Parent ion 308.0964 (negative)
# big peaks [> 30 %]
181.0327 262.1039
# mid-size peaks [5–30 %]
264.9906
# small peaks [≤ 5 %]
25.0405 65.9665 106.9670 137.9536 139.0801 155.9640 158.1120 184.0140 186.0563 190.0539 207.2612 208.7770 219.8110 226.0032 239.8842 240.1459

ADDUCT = [M-H]-
FORMULA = C15H19NO4S
FRAGMENTS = 190.0539 C7H12NO3S-, 186.0563 C11H8NO2-, 181.0327 C9H9O2S-
GROUPS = amide; sulfone; benzene ring
SMILES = CC1OCCC1NC(=O)C1CCS(=O)(=O)c2ccccc21
INSTRUMENT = Bruker timsTOF Pro 2
COLLISION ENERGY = 20 eV
CCS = 181.4
